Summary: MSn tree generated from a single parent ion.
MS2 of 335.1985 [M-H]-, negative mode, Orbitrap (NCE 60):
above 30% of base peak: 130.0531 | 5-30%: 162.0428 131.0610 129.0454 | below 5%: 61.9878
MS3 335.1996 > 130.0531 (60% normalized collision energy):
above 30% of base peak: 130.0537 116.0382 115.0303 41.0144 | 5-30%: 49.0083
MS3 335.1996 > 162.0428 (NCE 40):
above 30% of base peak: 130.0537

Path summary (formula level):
C19H23N6- -(C11H17N4)-> C8H6N2-
Deduce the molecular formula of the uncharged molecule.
C19H24N6
Any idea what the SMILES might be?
c1(CC)cc(N2CCC(NCc3ccc4nc[nH]c4c3)CC2)ncn1
